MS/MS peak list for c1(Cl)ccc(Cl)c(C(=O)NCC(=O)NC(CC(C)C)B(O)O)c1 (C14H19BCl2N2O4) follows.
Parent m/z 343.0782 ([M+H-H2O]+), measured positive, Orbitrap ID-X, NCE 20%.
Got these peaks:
BEGIN PEAKS
picco 228.993: 1.000
picco 71.085: 0.947
picco 115.092: 0.854
picco 343.078: 0.702
picco 172.956: 0.356
picco 201.982: 0.256
picco 43.054: 0.081
picco 273.000: 0.043
END PEAKS
